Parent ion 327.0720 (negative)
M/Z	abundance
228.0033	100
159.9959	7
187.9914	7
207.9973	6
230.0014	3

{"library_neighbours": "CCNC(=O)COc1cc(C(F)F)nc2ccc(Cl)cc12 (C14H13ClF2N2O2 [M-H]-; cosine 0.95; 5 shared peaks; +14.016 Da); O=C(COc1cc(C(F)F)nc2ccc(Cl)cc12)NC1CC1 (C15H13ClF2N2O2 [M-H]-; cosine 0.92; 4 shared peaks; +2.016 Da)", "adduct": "[M-H]-", "formula": "C15H15ClF2N2O2", "precursor_ion": "C15H14ClF2N2O2-", "smiles": "CC(C)NC(=O)COc1cc(C(F)F)nc2ccc(Cl)cc12", "name": "2-{[6-chloro-2-(difluoromethyl)quinolin-4-yl]oxy}-N-(propan-2-yl)acetamide", "instrument": "Bruker timsTOF Pro 2", "collision_energy": "20/40/60 eV combined", "ccs": "166.6"}
